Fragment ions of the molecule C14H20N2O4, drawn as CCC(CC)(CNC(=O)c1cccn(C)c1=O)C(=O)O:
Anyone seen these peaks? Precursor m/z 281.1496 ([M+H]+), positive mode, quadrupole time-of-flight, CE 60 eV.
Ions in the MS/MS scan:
- 78.035[139]
- 80.051[87]
- 106.030[44]
- 108.045[225]
- 135.056[27]
- 136.040[1000]
Ion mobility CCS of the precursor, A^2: 162.4
